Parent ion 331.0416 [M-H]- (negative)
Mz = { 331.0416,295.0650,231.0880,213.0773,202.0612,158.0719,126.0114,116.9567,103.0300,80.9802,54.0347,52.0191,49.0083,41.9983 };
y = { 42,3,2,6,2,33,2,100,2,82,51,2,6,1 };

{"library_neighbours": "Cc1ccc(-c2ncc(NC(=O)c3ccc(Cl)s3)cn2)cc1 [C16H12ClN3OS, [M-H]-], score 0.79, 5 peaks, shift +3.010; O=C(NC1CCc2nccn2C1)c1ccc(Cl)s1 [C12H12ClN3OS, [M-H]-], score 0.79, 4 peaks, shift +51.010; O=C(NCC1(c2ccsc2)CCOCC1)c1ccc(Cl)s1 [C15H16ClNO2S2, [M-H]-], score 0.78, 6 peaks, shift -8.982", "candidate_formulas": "C17H14Cl2N2O (+1.7 ppm), C15H13ClN4OS (-3.0 ppm), C8H12F4N6S2 (-3.7 ppm); 49 CHNOPSFCl formulas within 5 ppm", "formula": "C15H13ClN4OS", "neutral_losses": "ClH (hydrogen chloride) to 295.0650", "rdbe": "11", "groups": "amide; pyridine; thiophene; pyrazole; aryl chloride", "smiles": "Cn1nc(-c2ccncc2)cc1CNC(=O)c1ccc(Cl)s1", "instrument": "Orbitrap ID-X, MSn scans merged into one pseudo-MS2", "collision_energy": "stepped or merged NCE 20/30/40/60"}
